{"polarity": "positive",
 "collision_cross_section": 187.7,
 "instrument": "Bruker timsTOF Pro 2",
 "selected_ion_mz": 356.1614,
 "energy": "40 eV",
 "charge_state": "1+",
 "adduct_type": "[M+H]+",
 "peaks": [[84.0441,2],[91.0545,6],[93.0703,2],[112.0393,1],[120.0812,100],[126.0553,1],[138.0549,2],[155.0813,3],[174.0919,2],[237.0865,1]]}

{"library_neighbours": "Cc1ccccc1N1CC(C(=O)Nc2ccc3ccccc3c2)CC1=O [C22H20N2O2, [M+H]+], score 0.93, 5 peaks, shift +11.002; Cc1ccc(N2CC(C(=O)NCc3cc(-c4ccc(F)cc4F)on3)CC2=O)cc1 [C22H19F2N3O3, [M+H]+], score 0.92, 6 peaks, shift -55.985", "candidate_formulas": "C19H27ClFNS (+1.3 ppm), C19H21N3O4 (+2.6 ppm), C17H18FN7O (-4.4 ppm), C15H23FN5O2P (-9.1 ppm); 57 CHNOPSFCl formulas within 10 ppm", "formula": "C19H21N3O4", "precursor_ion": "C19H22N3O4+", "fragments": "120.0812 C8H10N+, 91.0545 C7H7+", "smiles": "Cc1ccc(N2CC(C(=O)N3CC(c4cc(CO)on4)C3)CC2=O)cc1"}
